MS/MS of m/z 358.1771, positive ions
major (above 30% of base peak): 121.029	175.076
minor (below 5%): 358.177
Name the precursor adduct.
[M+H]+
Monoisotopic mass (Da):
357.1689
From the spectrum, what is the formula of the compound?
C19H23N3O4
Major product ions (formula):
175.076 C11H11O2+; 121.029 C7H5O2+
How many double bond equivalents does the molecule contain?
10
Deduced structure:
COC1CC(c2nnc(C)o2)N(C(=O)c2ccc(OCC3CC3)cc2)C1
Which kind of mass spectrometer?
Bruker timsTOF Pro 2
CE:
20 eV
Collision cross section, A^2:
192.0
